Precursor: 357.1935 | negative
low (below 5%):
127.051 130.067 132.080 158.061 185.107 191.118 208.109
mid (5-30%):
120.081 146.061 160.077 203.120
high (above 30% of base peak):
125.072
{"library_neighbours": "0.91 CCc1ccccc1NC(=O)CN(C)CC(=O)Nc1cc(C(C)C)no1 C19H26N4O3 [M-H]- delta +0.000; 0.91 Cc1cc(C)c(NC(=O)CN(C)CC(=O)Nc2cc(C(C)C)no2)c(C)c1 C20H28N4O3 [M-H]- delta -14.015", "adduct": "[M-H]-", "formula": "C19H26N4O3", "smiles": "Cc1cccc(NC(=O)CN(C)CC(=O)Nc2cc(C(C)C)no2)c1C", "instrument": "Bruker timsTOF Pro 2", "collision_energy": "40 eV", "ccs": "194.4"}
